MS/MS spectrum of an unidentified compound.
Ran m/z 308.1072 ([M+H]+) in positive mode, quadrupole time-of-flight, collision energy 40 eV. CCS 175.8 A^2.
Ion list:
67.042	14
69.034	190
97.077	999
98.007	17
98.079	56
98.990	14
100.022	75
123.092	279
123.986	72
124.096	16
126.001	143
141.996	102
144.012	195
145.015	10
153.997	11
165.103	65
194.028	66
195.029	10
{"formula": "C14H17N3O3S", "smiles": "Cc1cc(C)n(C(C)CC(=O)Nc2cc(C(=O)O)cs2)n1"}
